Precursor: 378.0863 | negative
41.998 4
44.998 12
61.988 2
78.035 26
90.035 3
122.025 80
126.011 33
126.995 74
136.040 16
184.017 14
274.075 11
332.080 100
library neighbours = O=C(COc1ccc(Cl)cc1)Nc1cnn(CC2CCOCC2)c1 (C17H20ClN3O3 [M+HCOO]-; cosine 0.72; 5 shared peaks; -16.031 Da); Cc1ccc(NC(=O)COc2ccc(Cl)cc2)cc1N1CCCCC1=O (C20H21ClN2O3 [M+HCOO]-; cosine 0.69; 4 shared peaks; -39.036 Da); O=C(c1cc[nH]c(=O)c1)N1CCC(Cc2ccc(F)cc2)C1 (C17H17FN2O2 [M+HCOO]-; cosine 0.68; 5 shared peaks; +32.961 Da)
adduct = [M+HCOO]-
formula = C16H16ClN3O3
fragments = 332.080 C16H15ClN3O3-; 184.017 C8H7ClNO2-; 126.995 C6H4ClO-; 78.035 C5H4N-; 41.998 CNO-
smiles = O=C(COc1ccccc1Cl)NCCNC(=O)c1cccnc1
name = N-{2-[2-(2-Chloro-phenoxy)-acetylamino]-ethyl}-nicotinamide
instrument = Orbitrap ID-X, MSn scans merged into one pseudo-MS2
collision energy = merged NCE 15/20/40/60
